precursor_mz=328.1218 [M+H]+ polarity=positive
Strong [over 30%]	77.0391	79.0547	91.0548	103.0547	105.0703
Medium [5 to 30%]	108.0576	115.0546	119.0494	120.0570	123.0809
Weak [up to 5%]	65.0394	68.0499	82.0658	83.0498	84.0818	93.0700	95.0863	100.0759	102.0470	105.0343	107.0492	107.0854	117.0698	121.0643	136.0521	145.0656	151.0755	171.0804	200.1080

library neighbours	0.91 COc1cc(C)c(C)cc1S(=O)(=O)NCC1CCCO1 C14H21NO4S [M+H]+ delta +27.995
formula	C15H21NO5S
fragments	105.0703 C8H9+, 103.0547 C8H7+, 91.0548 C7H7+, 79.0547 C6H7+, 77.0391 C6H5+
diagnostic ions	77.0391 = phenyl
rdbe	6
smiles	COc1cc(C)cc(C)c1S(=O)(=O)N1CC(C)C(C(=O)O)C1
name	rac-(3R,4R)-1-(2-methoxy-4,6-dimethylbenzenesulfonyl)-4-methylpyrrolidine-3-carboxylic acid
instrument	Bruker timsTOF Pro 2
collision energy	60 eV
ccs	169.4
